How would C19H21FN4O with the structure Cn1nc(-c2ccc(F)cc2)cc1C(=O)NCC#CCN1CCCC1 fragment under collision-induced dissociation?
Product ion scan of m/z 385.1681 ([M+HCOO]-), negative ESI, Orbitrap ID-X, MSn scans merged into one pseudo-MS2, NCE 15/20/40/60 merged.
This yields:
Tall [>30%] at m/z 339.163.
Medium [5-30%] at m/z 44.998	54.034	108.081	120.025.
Short [<5%] at m/z 175.067	268.089.
